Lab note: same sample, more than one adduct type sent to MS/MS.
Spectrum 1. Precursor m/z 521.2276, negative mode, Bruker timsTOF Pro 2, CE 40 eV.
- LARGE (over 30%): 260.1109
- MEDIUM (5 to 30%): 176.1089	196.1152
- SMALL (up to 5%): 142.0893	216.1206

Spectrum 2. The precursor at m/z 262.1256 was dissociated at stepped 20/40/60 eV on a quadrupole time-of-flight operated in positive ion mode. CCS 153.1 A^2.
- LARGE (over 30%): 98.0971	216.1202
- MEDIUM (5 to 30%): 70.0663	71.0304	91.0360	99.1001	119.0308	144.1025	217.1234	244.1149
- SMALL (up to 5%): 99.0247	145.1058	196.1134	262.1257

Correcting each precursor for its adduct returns 261.1174 from 521.2276 as [2M-H]-; 261.1183 from 262.1256 as [M+H]+.
Q: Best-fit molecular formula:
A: C12H17F2NO3
Q: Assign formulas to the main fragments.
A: from the [2M-H]- precursor, 260.1109 C12H16F2NO3-
Q: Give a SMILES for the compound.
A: CC1CCCN(C(=O)C2CC(F)(F)C2)C1C(=O)O
